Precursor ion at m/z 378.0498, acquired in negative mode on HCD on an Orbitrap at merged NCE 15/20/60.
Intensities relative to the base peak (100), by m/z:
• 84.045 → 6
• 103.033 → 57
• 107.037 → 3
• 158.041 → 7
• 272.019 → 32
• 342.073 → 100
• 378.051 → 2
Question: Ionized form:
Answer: [M+Cl]-
Question: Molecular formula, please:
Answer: C14H15F2N3O3S
Question: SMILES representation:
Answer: CN=C1SC(CC(=O)Nc2ccc(OC(F)F)cc2)C(=O)N1C
